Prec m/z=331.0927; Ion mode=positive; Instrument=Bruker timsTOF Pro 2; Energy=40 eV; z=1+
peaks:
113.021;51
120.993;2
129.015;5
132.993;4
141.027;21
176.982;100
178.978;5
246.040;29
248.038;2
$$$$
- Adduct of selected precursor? [M+H]+
- Possible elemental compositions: C12H10F4N6O (+0.6 ppm), C14H16F2N2O3S (+1.4 ppm), C16H17ClF2O3 (+6.0 ppm), C9H19FN4O4S2 (+6.8 ppm), C15H23O2PS2 (-6.9 ppm); 84 CHNOPSFCl formulas within 10 ppm
- State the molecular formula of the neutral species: C14H16F2N2O3S
- Total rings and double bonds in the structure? 7
- Proposed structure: O=C(NC1CC1)C1CCCN1S(=O)(=O)c1cccc(F)c1F
- Putative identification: N-cyclopropyl-1-(2,3-difluorobenzenesulfonyl)pyrrolidine-2-carboxamide
